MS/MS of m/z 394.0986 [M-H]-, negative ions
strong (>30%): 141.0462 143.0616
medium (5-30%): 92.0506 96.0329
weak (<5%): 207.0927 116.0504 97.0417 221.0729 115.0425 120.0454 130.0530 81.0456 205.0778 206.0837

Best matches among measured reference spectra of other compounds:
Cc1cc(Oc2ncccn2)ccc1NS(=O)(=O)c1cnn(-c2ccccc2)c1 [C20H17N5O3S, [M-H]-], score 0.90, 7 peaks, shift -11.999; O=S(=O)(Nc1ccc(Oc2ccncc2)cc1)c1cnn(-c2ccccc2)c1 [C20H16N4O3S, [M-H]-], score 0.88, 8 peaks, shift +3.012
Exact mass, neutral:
395.1052
Formula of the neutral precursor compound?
C19H17N5O3S
Note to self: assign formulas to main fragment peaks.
143.0616 C9H7N2-, 141.0462 C9H5N2-, 97.0417 C4H5N2O-, 92.0506 C6H6N-
Best-matching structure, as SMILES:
Cc1cc(Oc2ccc(NS(=O)(=O)c3cnn(-c4ccccc4)c3)cc2)n[nH]1
Which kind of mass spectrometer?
Bruker timsTOF Pro 2
Which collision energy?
60 eV
CCS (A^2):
199.7
